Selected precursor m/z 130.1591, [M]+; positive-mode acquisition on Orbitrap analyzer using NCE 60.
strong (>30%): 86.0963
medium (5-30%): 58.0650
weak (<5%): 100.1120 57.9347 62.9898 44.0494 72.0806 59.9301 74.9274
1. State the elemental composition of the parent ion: C8H20N+
2. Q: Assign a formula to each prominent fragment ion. 100.1120 C6H14N+; 86.0963 C5H12N+
3. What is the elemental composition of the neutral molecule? C8H20N+
4. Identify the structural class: Quaternary ammonium salts
5. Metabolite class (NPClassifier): Fatty acids > Fatty acyls
6. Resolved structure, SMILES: CC[N+](CC)(CC)CC
7. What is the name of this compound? Tetraethylammonium
